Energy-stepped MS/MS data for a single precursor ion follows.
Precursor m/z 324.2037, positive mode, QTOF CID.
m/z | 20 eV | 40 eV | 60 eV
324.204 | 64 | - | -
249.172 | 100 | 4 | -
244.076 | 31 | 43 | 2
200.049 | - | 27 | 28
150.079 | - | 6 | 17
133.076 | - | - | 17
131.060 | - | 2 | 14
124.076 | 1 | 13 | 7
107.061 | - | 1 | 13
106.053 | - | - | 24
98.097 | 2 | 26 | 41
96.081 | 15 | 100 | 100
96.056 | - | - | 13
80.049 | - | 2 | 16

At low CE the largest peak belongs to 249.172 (C13H21N4O+); by high CE, 96.081 (C6H10N+) is largest.
- What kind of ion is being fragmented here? [M+H]+
- What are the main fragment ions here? 249.172 C13H21N4O+, 133.076 C8H9N2+, 124.076 C7H10NO+, 107.061 C6H7N2+, 106.053 C6H6N2+, 98.097 C6H12N+, 96.081 C6H10N+, 96.056 C4H6N3+
- Elemental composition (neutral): C15H25N5O3
- SMILES: C(C(=O)N=c1cc[nH]n1CCC)N1CCC(C)(NCC(=O)O)C1
- Substance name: 2-[(3-methyl-1-{[(2-propyl-2,3-dihydro-1H-pyrazol-3-ylidene)carbamoyl]methyl}pyrrolidin-3-yl)amino]acetic acid
